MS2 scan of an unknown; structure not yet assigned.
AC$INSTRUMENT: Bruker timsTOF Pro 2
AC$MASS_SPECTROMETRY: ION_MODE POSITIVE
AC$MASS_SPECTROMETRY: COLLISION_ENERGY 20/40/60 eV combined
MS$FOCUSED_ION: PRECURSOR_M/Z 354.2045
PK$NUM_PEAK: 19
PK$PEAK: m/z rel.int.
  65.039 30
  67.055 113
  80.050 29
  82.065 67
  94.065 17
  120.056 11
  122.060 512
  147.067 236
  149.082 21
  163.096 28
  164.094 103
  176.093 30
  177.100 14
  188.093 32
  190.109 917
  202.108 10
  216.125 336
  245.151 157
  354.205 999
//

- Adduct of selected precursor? [M+H]+
- Determine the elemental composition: C18H23N7O
- So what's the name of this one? 1-[(5-cyclopropyl-1,3-oxazol-2-yl)methyl]-4-{1,6-dimethyl-1H-pyrazolo[3,4-d]pyrimidin-4-yl}piperazine
- Inferred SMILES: Cc1nc(N2CCN(Cc3ncc(C4CC4)o3)CC2)c2cnn(C)c2n1
